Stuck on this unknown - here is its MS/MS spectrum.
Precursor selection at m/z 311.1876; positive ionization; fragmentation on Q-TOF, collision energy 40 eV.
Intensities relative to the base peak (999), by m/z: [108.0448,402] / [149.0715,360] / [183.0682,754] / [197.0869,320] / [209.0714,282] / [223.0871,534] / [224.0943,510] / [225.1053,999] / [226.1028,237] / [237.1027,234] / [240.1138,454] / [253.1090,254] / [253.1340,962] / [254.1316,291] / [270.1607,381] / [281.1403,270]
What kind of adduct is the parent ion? [M+H]+. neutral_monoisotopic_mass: 310.1794. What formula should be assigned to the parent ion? C18H23N4O+. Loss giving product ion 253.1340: C2H6N2. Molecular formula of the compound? C18H22N4O. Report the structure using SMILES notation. CCc1nc(C)ncc1C(=O)N1CCN(CC)c2ccccc21.
